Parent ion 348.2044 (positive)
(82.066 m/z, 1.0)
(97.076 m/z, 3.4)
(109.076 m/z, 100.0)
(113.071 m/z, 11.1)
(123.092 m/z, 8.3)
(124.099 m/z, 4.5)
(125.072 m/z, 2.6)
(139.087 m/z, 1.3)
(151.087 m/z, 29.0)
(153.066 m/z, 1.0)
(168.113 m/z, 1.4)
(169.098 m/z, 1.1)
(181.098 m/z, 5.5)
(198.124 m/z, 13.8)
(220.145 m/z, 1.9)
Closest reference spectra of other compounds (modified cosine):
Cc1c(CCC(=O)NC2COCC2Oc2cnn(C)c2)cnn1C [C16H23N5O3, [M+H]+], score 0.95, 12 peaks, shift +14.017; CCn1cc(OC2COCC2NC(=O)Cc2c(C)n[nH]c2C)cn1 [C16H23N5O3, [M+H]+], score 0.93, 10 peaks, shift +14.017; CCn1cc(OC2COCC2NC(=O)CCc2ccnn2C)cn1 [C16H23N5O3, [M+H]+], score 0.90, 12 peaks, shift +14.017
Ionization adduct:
[M+H]+
Formula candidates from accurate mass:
C16H30ClN3O3 (-1.3 ppm), C15H22FN9 (-3.2 ppm), C17H25N5O3 (+4.0 ppm), C14H29ClF3N3O (+5.8 ppm); 25 CHNOPSFCl formulas within 10 ppm
Which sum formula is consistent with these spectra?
C17H25N5O3
Structure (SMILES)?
CCn1cc(OC2COCC2NC(=O)CCc2cnn(C)c2C)cn1
Instrument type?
Bruker timsTOF Pro 2
Energy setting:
40 eV
Collision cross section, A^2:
177.8
